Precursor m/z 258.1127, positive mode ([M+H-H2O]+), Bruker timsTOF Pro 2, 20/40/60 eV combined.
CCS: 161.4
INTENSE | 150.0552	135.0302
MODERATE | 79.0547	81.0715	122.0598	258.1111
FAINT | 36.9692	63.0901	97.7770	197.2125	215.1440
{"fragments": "150.0552 C8H8NO2+, 135.0302 C7H5NO2+, 79.0547 C6H7+", "formula": "C15H17NO4", "rdbe": "8", "groups": "carboxylic acid, amide, methoxy, benzene ring", "smiles": "COc1cc(NC(=O)C2CC=CCC2)ccc1C(=O)O", "name": "4-(cyclohex-3-ene-1-amido)-2-methoxybenzoic acid"}
